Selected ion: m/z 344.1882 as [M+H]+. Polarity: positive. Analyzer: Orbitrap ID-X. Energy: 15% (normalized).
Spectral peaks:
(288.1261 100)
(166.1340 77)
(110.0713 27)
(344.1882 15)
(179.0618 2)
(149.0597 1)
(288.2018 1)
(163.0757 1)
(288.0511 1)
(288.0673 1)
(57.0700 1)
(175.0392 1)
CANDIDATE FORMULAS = C18H22FN5O (+0.2 ppm), C21H21N5 (+3.6 ppm), C15H28F3NO2S (+4.8 ppm); 18 CHNOPSFCl formulas within 5 ppm
FORMULA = C18H22FN5O
FRAGMENTS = 288.1261 C14H15FN5O+; 166.1340 C9H16N3+; 110.0713 C5H8N3+
NEUTRAL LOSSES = C4H8 (butene) to 288.1261
RDBE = 10
SMILES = Cc1cc(-c2noc(C(C)Nc3cnn(C(C)(C)C)c3)n2)ccc1F
